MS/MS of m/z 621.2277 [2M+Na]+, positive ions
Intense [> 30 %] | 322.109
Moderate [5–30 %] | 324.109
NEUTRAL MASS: 299.1191
FORMULA: C14H21NO4S
INSTRUMENT: Bruker timsTOF Pro 2
COLLISION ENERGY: 20 eV
CCS: 251.7
